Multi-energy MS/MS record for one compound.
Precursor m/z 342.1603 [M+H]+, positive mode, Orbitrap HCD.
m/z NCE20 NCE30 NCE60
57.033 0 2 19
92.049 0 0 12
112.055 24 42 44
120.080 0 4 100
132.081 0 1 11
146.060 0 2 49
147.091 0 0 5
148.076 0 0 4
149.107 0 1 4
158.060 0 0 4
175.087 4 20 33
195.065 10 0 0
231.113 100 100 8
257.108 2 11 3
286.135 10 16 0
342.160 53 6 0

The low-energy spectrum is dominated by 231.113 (C13H15N2O2+), the high-energy spectrum by 120.080 (C8H10N+).
FRAGMENTS	286.135 C16H17FN3O+, 257.108 C15H14FN2O+, 231.113 C13H15N2O2+, 175.087 C10H11N2O+, 146.060 C9H8NO+, 132.081 C9H10N+, 120.080 C8H10N+, 112.055 C6H7FN+
FORMULA	C19H20FN3O2
SMILES	C(C)C(=O)N1CCc2ccc(NC(=O)Nc3ccccc3F)cc2C1
